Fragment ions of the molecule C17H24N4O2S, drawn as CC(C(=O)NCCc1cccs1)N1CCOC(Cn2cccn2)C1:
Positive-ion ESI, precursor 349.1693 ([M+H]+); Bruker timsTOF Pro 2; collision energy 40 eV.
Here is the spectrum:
+++ over 30%: 194.130 [C10H16N3O+]	126.092 [C7H12NO+]
++ 5 to 30%: 107.061 [C6H7N2+]	125.071 [C6H9N2O+]
+ up to 5%: 82.065 [C5H8N+]	124.076 [C7H10NO+]	70.065 [C4H8N+]	111.026 [C6H7S+]	108.081 [C7H10N+]	84.081 [C5H10N+]	80.050 [C5H6N+]
Collision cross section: 178.7
